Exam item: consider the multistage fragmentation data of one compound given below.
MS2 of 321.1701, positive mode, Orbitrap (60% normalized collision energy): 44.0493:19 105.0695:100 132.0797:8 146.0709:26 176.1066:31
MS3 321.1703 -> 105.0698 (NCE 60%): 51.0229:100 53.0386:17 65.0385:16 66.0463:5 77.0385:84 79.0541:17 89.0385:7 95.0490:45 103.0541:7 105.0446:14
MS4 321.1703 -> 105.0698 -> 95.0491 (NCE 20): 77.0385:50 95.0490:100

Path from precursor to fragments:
C19H21N4O+ -(C11H12N4O)-> C8H9+
1. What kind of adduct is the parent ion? [M+H]+
2. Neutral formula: C19H20N4O
3. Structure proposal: Cc1cccc(CC(=O)NCCn2ccc(-c3ccccn3)n2)c1
